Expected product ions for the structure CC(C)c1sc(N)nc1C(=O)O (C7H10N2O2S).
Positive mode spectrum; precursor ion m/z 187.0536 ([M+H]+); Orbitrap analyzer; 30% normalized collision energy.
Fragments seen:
82.065 9
99.026 3
141.048 100
169.043 7
187.054 32
